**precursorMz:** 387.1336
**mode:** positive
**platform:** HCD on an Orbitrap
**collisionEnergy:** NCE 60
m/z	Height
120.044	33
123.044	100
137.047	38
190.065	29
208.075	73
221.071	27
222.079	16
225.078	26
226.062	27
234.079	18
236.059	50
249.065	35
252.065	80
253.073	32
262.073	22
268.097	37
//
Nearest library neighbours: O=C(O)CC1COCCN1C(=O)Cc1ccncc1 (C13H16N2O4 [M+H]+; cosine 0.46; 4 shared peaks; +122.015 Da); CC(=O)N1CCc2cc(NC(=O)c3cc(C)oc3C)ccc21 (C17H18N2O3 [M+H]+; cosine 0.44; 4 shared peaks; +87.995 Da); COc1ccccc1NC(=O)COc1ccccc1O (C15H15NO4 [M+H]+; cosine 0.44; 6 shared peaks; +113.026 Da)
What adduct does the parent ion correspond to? [M+H]+
Molecular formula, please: C23H18N2O4
What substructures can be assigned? phenol, methoxy, benzene ring, pyrimidine
Inferred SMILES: COc1ccccc1-n1c(C=Cc2ccc(O)c(O)c2)nc2ccccc2c1=O
